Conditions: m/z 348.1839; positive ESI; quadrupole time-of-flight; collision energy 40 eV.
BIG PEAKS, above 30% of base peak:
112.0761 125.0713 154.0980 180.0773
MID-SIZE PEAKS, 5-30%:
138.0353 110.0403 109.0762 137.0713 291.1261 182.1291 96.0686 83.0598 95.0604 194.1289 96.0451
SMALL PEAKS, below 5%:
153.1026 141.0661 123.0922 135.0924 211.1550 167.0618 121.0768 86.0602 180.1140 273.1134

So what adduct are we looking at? [M+H]+
State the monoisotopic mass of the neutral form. 347.1758
Q: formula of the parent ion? C17H23FN5O2+
Peak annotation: 180.0773 C8H10N3O2+; 154.0980 C7H12N3O+; 138.0353 C7H5FNO+; 137.0713 C7H9N2O+; 125.0713 C6H9N2O+; 112.0761 C6H10NO+; 110.0403 C6H5FN+; 109.0762 C6H9N2+
What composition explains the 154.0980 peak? C7H12N3O+
Loss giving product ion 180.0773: C9H13FN2
Molecular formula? C17H22FN5O2
Degrees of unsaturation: 9
What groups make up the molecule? amide; tertiary amine; pyridine; morpholine; imidazole; aryl fluoride
Structural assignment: CN1CCOC(CNC(=O)Cc2ncccc2F)C1c1cncn1C
